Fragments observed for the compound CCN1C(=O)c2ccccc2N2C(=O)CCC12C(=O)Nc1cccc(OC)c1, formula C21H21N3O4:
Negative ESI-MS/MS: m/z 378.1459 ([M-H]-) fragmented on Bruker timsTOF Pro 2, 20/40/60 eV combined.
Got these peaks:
- big peaks (above 30% of base peak): 107.037 [C6H5NO-]	198.043 [C11H6N2O2-]	350.150 [C20H20N3O3-]	378.145 [C21H20N3O4-]
- mid-size peaks (5-30%): 122.061 [C7H8NO-]	145.041 [C8H5N2O-]	158.061 [C10H8NO-]	227.082 [C13H11N2O2-]
